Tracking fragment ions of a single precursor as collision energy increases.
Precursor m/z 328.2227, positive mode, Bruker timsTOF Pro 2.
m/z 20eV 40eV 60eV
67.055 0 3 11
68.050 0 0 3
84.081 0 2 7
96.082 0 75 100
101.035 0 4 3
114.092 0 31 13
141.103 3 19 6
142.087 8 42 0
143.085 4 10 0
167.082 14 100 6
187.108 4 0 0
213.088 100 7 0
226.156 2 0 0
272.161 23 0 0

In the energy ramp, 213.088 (C9H13N2O4+) starts as the base peak and 96.082 (C6H10N+) ends as it.
{"adduct": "[M+H]+", "fragments": "272.161 C12H22N3O4+; 213.088 C9H13N2O4+; 167.082 C8H11N2O2+; 142.087 C7H12NO2+; 141.103 C7H13N2O+; 114.092 C6H12NO+; 96.082 C6H10N+; 67.055 C5H7+", "formula": "C16H29N3O4", "smiles": "CCCNC(=O)NC(=O)CNC1(C(=O)OC(C)(C)C)CCCC1"}
